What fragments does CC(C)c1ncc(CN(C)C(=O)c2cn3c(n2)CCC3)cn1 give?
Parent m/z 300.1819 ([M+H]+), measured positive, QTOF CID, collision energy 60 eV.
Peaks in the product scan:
Abundant, >30% at m/z 135.0559 [C7H7N2O+].
Less abundant, 5-30% at m/z 107.0247 [C5H3N2O+] 107.0610 [C6H7N2+] 80.0506 119.0611 [C7H7N2+].
Low abundance, <5% at m/z 93.0577 120.0684 [C7H8N2+] 227.1303 92.0501 [C6H6N+] 79.0300 [C4H3N2+] 108.0816 121.0767 [C7H9N2+].
